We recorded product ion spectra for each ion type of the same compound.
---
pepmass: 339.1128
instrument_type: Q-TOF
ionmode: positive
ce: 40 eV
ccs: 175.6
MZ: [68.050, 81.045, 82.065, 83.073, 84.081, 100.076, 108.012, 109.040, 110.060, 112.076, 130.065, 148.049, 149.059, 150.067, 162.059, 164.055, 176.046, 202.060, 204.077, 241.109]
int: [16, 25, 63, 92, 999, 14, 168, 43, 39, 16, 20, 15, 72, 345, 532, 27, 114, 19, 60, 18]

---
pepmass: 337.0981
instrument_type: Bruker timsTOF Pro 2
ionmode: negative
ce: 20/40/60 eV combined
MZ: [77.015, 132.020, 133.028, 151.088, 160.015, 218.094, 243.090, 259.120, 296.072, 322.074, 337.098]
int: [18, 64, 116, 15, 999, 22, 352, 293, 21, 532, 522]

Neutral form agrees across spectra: 338.1055 from 339.1128 as [M+H]+; 338.1054 from 337.0981 as [M-H]-.
Question: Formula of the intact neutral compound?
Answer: C14H18N4O4S
Question: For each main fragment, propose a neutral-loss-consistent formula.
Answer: from the [M-H]- precursor, 322.074 C13H14N4O4S-, 259.120 C13H15N4O2-, 243.090 C12H11N4O2-, 160.015 C7H2N3O2-, 132.020 C6H2N3O-
Question: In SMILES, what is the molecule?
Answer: Cc1noc2ncc(NC(=O)C3CCCN(S(C)(=O)=O)C3)cc12
